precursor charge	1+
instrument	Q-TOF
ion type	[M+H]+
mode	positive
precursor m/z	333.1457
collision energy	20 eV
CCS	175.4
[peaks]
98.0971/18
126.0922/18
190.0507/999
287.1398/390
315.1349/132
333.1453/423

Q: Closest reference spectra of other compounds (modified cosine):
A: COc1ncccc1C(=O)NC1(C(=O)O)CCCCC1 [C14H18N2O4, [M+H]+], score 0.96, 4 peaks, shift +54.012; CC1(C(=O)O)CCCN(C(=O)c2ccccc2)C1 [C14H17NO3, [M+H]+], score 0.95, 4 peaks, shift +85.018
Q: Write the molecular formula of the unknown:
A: C17H20N2O5
Q: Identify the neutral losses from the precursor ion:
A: H2O (water) to 315.1349; CH2O2 (formic acid (or H2O + CO)) to 287.1398
Q: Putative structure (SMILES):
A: CC1Oc2c(cccc2C(=O)N2CCCC(C)(C(=O)O)C2)NC1=O
